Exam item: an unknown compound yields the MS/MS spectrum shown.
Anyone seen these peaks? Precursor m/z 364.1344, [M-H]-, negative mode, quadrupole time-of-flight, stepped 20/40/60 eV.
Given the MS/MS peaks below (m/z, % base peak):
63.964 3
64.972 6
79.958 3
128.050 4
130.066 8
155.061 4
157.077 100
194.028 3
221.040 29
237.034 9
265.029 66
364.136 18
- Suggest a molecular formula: C17H23N3O4S
- Can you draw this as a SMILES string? CC1CCN(S(=O)(=O)NC(Cc2c[nH]c3ccccc23)C(=O)O)CC1
